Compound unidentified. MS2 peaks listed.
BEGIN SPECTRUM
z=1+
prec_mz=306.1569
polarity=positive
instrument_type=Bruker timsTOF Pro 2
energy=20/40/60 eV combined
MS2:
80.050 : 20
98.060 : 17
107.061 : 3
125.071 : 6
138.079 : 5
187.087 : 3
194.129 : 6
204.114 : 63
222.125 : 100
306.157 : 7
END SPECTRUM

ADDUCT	[M+H]+
NEUTRAL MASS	305.1488
PRECURSOR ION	C14H20N5O3+
FRAGMENTS	222.125 C11H16N3O2+; 204.114 C11H14N3O+; 194.129 C10H16N3O+; 98.060 C5H8NO+; 80.050 C5H6N+
FORMULA	C14H19N5O3
SMILES	CCc1cc(O)nc(CN2CC(O)CC2c2nc(C)no2)n1
NAME	6-ethyl-2-{[(2R,4R)-4-hydroxy-2-(3-methyl-1,2,4-oxadiazol-5-yl)pyrrolidin-1-yl]methyl}pyrimidin-4-ol
